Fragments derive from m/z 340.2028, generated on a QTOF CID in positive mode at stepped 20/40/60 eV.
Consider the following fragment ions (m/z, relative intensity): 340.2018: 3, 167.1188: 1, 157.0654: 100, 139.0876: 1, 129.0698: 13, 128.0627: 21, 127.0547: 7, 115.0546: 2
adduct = [M+H]+
formula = C20H25N3O2
smiles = O=C(NC(c1ccccc1)c1ccco1)N1CCC(N2CCCC2)C1
